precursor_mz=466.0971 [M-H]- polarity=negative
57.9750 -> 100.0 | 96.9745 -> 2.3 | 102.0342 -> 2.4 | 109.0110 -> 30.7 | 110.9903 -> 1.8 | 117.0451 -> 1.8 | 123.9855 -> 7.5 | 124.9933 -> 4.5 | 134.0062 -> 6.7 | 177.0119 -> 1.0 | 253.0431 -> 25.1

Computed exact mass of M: 467.1052
Formula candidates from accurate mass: C25H17N5O3S (-1.8 ppm), C16H26Cl2F3N3O3S (+4.2 ppm), C15H18N9O7P (-4.9 ppm); 169 CHNOPSFCl formulas within 5 ppm
Elemental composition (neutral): C25H17N5O3S
Fragment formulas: 253.0431 C14H9N2OS-; 123.9855 C5H2NOS-
DBE: 20
Enter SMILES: O=C(NN=Cc1ccc(Sc2nc3ccccc3c(=O)n2-c2ccccc2)o1)c1ccncc1
Instrument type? Orbitrap ID-X
Collision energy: NCE 60
